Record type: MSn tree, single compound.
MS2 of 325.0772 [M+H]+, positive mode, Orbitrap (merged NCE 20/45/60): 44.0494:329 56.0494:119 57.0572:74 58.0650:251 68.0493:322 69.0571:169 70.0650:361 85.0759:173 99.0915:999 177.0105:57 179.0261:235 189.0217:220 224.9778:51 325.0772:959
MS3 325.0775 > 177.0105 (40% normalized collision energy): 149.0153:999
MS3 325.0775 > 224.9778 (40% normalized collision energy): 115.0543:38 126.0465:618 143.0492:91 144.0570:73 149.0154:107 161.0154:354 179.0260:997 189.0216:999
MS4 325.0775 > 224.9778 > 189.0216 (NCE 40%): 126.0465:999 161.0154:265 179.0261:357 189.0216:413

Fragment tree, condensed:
C15H18ClN2O2S+ -(C5H12N2)-> C10H6ClO2S+
Suggest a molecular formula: C15H17ClN2O2S. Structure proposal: O=S(=O)(c1cccc2c(Cl)cccc12)N1CCCNCC1. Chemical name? ML-9 free base.
